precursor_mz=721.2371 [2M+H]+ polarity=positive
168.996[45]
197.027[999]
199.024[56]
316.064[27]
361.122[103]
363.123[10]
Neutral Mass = 360.1144
Formula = C18H20N2O4S
Precursor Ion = C36H41N4O8S2+
Fragments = 197.027 C9H9O3S+, 168.996 C7H5O3S+
Smiles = CCNC(=O)c1cccc(NC(=O)c2ccccc2S(=O)(=O)CC)c1
Instrument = Bruker timsTOF Pro 2
Collision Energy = 40 eV
Ccs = 247.1
